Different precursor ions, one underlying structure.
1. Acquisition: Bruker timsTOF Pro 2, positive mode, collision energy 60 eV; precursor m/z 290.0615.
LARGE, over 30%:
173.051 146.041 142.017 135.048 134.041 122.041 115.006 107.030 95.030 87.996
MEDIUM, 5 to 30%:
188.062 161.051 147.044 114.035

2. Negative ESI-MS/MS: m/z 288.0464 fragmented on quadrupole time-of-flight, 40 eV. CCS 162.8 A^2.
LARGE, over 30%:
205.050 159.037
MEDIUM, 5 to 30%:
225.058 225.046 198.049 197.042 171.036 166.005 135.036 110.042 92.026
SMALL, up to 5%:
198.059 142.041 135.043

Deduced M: 289.0542 from 290.0615 as [M+H]+; 289.0537 from 288.0464 as [M-H]-.
{"formula": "C13H9ClFN5", "fragments": "from the [M+H]+ precursor, 161.051 C9H6FN2+, 146.041 C9H5FN+, 115.006 C4H4ClN2+, 95.030 C6H4F+", "smiles": "Fc1ccccc1-n1cc(Nc2ncncc2Cl)cn1"}
